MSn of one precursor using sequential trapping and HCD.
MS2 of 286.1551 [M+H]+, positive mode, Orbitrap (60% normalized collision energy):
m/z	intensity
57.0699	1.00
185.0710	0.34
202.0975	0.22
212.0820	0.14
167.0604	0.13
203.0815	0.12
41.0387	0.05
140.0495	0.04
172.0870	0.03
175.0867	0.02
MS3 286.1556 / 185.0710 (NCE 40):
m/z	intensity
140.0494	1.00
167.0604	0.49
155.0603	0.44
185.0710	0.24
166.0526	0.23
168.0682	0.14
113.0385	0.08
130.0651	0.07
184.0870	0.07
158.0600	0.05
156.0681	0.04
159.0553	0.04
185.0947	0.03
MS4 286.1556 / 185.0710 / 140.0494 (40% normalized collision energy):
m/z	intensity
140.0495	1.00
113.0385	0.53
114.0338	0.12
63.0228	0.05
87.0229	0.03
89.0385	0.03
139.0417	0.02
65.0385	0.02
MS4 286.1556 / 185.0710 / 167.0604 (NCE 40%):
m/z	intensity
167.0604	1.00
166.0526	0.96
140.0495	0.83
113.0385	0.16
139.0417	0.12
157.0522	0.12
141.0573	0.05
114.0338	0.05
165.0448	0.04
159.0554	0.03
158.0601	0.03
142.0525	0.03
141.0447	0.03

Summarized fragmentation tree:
C16H20N3O2+, minus C5H11NO gives C11H9N2O+, minus CH3NO gives C10H6N+
C16H20N3O2+, minus C5H11NO gives C11H9N2O+, minus H2O gives C11H7N2+
{"formula": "C16H19N3O2", "smiles": "CC(C)(C)C(=O)Nc1ccc(-c2cc(CO)ccn2)cn1"}
